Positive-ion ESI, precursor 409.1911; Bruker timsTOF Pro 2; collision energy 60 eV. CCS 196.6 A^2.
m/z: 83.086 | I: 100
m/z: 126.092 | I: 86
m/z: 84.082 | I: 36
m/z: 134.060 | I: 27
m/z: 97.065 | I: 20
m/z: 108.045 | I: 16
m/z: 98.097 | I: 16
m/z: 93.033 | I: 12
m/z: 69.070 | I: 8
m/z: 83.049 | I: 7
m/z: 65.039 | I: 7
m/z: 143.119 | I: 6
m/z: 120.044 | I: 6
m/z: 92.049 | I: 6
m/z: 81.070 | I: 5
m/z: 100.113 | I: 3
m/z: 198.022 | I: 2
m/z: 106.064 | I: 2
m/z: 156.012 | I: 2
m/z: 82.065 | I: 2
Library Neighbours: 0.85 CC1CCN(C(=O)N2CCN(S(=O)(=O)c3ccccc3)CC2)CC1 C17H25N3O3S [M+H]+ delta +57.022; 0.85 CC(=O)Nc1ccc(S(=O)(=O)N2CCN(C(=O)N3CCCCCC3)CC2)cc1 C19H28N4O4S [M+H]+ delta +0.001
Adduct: [M+H]+
Neutral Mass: 408.1831
Formula: C19H28N4O4S
Fragments: 134.060 C8H8NO+; 126.092 C7H12NO+; 97.065 C6H9O+; 84.082 C5H10N+; 83.086 C6H11+
Diagnostic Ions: 84.082 = tetrahydropyridinium (piperidine type)
Groups: amide, sulfonamide, urea, benzene ring, piperidine, piperazine
Smiles: C1CC(C)CCN1C(=O)N1CCN(S(=O)(=O)c2ccc(NC(C)=O)cc2)CC1
